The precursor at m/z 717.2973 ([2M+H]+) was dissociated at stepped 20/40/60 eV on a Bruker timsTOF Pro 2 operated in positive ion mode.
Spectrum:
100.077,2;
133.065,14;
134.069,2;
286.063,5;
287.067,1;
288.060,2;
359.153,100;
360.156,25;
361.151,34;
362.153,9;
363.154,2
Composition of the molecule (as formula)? C20H23ClN2O2. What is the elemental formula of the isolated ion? C40H47Cl2N4O4+. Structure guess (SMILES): CCN(CC)C(=O)c1ccc(NC(=O)c2cccc(C)c2C)cc1Cl. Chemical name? 2-chloro-4-(2,3-dimethylbenzamido)-N,N-diethylbenzamide.
